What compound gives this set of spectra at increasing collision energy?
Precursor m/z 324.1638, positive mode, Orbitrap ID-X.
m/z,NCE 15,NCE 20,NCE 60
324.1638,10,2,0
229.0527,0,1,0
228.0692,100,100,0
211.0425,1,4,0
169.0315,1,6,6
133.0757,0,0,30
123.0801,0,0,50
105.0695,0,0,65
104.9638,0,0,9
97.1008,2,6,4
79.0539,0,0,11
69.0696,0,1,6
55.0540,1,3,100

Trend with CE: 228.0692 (C10H14NO3S+) dominant early, 55.0540 (C4H7+) dominant late.
Ion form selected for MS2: [M+H]+
Give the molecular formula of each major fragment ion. 228.0692 C10H14NO3S+; 123.0801 C8H11O+; 105.0695 C8H9+; 79.0539 C6H7+; 55.0540 C4H7+
Elemental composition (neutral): C17H25NO3S
Assigned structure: Cc1ccc(S(=O)(=O)CC(=O)NC2CCCCCC2)cc1C
